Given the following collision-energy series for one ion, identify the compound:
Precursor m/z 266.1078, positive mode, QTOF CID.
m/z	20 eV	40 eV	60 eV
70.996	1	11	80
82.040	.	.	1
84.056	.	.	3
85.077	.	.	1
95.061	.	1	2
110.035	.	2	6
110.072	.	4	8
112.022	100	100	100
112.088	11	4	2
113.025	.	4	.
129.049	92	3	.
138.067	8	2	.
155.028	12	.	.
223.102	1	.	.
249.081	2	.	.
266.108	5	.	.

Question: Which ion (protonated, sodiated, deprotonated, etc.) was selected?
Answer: [M+H]+
Question: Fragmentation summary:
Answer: 155.028 C6H7N2OS+; 129.049 C5H9N2S+; 112.088 C5H10N3+; 112.022 C5H6NS+
Question: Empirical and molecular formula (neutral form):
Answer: C11H15N5OS
Question: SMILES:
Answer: CCn1cc(NC(=O)NCc2csc(C)n2)cn1
Question: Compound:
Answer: 3-(1-ethyl-1H-pyrazol-4-yl)-1-[(2-methyl-1,3-thiazol-4-yl)methyl]urea
